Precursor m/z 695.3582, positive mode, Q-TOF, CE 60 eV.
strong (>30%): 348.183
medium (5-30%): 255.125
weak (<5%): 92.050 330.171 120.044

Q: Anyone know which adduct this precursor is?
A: [2M+H]+
Q: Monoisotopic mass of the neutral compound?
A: 347.1746
Q: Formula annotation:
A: C20H21N5O
Q: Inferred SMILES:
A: c1ccc(-c2nnc3n2CCCCC3)cc1NC(=O)c1cccc(C)n1
